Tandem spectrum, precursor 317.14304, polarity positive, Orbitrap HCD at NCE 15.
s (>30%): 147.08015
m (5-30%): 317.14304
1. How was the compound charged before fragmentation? [M+H]+
2. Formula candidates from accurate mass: C16H20N4OS (-0.1 ppm), C8H22ClFN8S (-1.0 ppm), C9H17FN10S (+4.8 ppm); 23 CHNOPSFCl formulas within 5 ppm
3. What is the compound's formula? C16H20N4OS
4. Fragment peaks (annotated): 147.08015 C10H11O+
5. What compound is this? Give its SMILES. CCCc1ccc(C(=O)N2CCN(c3cnsn3)CC2)cc1
